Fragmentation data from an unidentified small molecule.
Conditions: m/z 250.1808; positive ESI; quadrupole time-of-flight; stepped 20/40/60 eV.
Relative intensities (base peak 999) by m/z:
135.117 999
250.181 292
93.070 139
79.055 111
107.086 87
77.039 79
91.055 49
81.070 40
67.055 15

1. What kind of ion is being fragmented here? [M+H]+
2. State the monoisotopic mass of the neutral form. 249.1729
3. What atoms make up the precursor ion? C15H24NO2+
4. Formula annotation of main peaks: 135.117 C10H15+; 107.086 C8H11+; 93.070 C7H9+; 81.070 C6H9+; 79.055 C6H7+
5. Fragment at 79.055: C6H7+
6. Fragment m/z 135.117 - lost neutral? C5H9NO2
7. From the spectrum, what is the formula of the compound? C15H23NO2
8. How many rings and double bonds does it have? 5
9. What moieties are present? amide
10. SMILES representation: O=C(NC12CC3CC(CC(C3)C1)C2)C1CCCO1
11. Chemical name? N-(adamantan-1-yl)oxolane-2-carboxamide
